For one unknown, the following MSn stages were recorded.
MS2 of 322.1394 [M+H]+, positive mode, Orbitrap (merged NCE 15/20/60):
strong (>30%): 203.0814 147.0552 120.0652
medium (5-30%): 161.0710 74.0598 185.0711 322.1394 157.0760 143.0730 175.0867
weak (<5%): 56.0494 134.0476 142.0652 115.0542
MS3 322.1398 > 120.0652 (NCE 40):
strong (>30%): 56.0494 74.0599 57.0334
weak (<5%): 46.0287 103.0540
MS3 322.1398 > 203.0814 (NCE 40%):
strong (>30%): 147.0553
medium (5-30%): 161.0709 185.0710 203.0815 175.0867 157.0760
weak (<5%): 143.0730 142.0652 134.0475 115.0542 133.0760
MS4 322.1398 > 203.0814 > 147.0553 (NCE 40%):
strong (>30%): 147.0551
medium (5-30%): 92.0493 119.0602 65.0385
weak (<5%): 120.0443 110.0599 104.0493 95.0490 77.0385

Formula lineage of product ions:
C15H20N3O5+ -(C11H10N2O2)-> C4H10NO3+
C15H20N3O5+ -(C4H9NO3)-> C11H11N2O2+ -(C3H4O)-> C8H7N2O+
1. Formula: C15H19N3O5
2. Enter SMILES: CC(O)(CNC(=O)CCCc1ccc2[nH]c(=O)[nH]c2c1)C(=O)O
